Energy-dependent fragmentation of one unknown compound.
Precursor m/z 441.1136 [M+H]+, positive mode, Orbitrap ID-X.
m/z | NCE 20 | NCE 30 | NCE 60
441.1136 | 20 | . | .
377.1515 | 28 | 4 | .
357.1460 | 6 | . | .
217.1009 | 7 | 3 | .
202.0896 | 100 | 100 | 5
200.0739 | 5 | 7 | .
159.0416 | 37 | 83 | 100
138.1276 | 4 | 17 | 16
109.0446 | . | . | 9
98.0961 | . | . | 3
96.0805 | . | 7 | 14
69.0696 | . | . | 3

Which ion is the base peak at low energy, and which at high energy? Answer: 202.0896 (C9H16NO2S+) and 159.0416 (C8H6F3+), respectively.
Question: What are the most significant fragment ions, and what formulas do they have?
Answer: 202.0896 C9H16NO2S+; 159.0416 C8H6F3+; 96.0805 C6H10N+
Question: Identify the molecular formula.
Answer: C17H23F3N2O4S2
Question: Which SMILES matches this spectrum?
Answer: O=S(=O)(Cc1ccc(C(F)(F)F)cc1)NCC1CCN(S(=O)(=O)C2CC2)CC1
